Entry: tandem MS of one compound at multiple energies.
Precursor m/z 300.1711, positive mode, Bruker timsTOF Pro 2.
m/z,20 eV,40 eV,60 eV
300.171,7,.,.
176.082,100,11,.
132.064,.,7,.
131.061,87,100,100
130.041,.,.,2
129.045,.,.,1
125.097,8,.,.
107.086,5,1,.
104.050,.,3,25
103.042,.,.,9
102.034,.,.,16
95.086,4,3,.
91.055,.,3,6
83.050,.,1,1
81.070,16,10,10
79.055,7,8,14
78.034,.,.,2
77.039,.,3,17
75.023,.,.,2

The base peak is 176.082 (C9H10N3O+) when the collision energy is low and 131.061 (C8H7N2+) when it is high.
Which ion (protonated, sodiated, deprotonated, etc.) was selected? [M+H]+
Provide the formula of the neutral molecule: C17H21N3O2
Best-matching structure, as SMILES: C=CCC1(NC(=O)CNc2ccc(C#N)cc2)CCOCC1
